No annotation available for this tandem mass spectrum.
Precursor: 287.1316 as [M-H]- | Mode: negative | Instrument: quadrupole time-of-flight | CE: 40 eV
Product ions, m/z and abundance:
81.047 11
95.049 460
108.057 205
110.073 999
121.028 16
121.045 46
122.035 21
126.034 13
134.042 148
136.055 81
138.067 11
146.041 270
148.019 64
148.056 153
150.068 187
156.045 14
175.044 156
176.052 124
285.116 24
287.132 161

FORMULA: C15H17FN4O
NAME: N-(1,3-dimethyl-1H-pyrazol-5-yl)-2-(6-fluoro-2,3-dihydro-1H-indol-1-yl)acetamide
SMILES: C(=O)(CN1CCc2ccc(F)cc21)Nc1cc(C)nn1C
